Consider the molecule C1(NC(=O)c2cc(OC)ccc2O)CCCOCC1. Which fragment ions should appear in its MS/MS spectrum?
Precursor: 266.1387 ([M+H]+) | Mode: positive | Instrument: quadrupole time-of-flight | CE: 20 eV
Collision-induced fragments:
81.070 (6); 99.081 (13); 116.108 (33); 151.039 (100); 168.066 (11); 266.139 (44)
Collision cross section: 160.2
